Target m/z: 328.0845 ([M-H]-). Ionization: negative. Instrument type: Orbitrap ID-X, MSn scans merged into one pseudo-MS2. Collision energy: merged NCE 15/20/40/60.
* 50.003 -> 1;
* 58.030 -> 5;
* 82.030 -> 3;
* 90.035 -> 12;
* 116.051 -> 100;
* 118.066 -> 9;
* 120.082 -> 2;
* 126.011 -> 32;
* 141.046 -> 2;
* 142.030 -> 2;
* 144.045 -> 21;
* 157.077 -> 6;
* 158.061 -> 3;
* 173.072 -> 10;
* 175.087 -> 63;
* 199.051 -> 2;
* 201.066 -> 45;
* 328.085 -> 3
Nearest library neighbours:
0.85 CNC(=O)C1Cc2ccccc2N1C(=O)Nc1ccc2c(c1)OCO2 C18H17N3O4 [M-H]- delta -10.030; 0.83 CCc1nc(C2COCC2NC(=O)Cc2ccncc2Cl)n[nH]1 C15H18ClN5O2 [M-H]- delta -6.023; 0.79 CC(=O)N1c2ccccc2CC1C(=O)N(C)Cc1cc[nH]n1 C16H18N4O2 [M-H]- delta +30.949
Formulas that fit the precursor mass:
C11H17F2NO8 (-1.4 ppm), C12H18F3NO4S (+2.8 ppm), C10H21ClN3O5P (+3.2 ppm), C12H21F2NO3S2 (-4.0 ppm), C17H16ClN3O2 (-4.0 ppm); 33 CHNOPSFCl formulas within 5 ppm
What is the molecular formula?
C17H16ClN3O2
Annotated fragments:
201.066 C11H9N2O2-; 175.087 C10H11N2O-; 116.051 C8H6N-
Proposed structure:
CNC(=O)C1Cc2ccccc2N1C(=O)Nc1ccccc1Cl
